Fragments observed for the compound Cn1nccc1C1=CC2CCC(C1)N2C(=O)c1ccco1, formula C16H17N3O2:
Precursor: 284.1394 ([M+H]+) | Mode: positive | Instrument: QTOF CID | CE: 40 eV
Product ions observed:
pk 91.0550 18; pk 95.0133 100; pk 95.0610 21; pk 117.0592 6; pk 131.0706 8; pk 132.0749 10; pk 145.0766 12; pk 146.0845 8; pk 158.0842 9; pk 160.0876 14; pk 173.1078 30; pk 284.1405 10
